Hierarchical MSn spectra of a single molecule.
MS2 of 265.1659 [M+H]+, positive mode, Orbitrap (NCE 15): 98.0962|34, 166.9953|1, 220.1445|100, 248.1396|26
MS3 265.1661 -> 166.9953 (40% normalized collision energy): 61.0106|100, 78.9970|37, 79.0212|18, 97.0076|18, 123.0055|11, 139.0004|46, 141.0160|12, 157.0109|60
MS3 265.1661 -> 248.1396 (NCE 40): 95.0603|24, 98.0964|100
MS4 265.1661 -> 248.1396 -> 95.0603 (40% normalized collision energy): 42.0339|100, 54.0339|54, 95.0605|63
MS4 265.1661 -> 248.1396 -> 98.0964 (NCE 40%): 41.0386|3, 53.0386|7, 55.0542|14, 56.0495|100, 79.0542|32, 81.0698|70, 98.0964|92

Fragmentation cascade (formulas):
C13H21N4O2+ -(H3N)-> C13H18N3O2+ -(C8H11NO2)-> C5H7N2+
C13H21N4O2+ -(H3N)-> C13H18N3O2+ -(C7H6N2O2)-> C6H12N+
formula	C13H20N4O2
smiles	Cn1cc(CC(=O)NC2(C(N)=O)CCCCC2)cn1
